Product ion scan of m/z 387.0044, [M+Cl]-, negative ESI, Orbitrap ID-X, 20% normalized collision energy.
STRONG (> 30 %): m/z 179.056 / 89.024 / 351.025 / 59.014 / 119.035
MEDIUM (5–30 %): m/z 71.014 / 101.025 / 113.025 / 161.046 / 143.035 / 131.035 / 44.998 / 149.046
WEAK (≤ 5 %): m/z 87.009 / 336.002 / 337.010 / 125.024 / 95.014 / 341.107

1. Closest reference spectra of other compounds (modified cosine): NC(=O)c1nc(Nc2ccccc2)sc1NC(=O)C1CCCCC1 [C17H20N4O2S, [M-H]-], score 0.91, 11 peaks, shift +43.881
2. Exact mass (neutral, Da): 352.0350
3. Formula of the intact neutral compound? C16H13ClO7
4. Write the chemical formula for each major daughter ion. 113.025 C5H5O3-
5. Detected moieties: ketone, phenol, alcohol, methoxy, benzene ring
6. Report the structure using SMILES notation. COC1=C(Cl)C(C)(O)c2c(oc(=O)c3c(O)cc(OC)cc23)C1=O
7. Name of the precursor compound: (1R)-2-chloro-1,7-dihydroxy-3,9-dimethoxy-1-methylbenzo[c]chromene-4,6-dione
8. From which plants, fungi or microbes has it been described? Rhizopycnis vagum
